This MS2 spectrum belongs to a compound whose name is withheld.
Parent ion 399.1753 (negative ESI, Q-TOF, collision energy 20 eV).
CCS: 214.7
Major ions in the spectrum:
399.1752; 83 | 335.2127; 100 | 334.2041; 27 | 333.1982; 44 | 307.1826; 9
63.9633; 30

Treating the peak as [M-H]- leaves a neutral of 399.1753 + 1.0073 = 400.1826 Da.
Of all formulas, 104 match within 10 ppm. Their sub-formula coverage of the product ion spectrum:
C22H28N2O3S +1.3 ppm, 100%
C19H29FN2O4S -1.6 ppm, 100%
C14H32N4O5S2 +2.9 ppm, 100%
Product-ion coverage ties C22H28N2O3S with C14H32N4O5S2; formula assigned as C22H28N2O3S (+1.3 ppm, RDBE 10).
Can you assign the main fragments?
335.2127 C22H27N2O-, loss of sulfur dioxide (O2S)
334.2041 C22H26N2O-, loss of HO2S
333.1982 C22H25N2O-, loss of H2O2S
307.1826 C20H23N2O-, loss of C2H4O2S
63.9633 O2S-, loss of C22H27N2O
Annotated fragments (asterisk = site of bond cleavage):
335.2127 *CCCN(*)c1ccc(NC(=O)c2ccc(C(C)C)cc2C(C)C)cc1
334.2041 *CCCN(*)c1ccc(NC(=O)c2ccc(C(C)C)cc2C(C)C)cc1
333.1982 *CCCN(*)c1ccc(NC(=O)c2ccc(C(C)C)cc2C(C)C)cc1
307.1826 *CN(*)c1ccc(NC(=O)c2ccc(C(C)C)cc2C(C)C)cc1
Hence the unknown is CC(C)c1ccc(C(=O)Nc2ccc(N3CCCS3(=O)=O)cc2)c(C(C)C)c1, corresponding to C22H28N2O3S.
